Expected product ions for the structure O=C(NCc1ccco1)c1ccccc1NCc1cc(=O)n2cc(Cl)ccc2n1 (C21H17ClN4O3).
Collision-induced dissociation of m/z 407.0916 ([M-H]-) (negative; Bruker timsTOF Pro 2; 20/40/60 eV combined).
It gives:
# +++ (over 30%)
241.0613; 407.0924 [C21H16ClN4O3-]
# ++ (5 to 30%)
127.0063; 145.0402 [C8H5N2O-]; 161.0375; 215.0811 [C12H11N2O2-]; 310.0369 [C16H9ClN3O2-]
# + (up to 5%)
117.0444 [C7H5N2-]; 151.0053 [C7H4ClN2-]; 215.0855; 284.0551; 307.0381 [C16H8ClN4O-]; 310.0439
